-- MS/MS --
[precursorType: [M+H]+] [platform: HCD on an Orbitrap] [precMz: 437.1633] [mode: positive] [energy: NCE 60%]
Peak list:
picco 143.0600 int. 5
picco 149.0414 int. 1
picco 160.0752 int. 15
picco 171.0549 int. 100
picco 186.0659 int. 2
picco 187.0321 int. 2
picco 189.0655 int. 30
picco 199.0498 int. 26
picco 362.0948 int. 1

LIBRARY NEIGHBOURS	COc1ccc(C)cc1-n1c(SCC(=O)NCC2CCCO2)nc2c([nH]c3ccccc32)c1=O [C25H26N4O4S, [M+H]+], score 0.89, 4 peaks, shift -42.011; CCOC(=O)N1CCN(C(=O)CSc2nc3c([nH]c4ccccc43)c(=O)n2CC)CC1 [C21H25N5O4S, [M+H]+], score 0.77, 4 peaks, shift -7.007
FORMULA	C23H24N4O3S
SMILES	COCCNC(=O)CSc1nc2c([nH]c3ccccc32)c(=O)n1-c1cccc(C)c1C
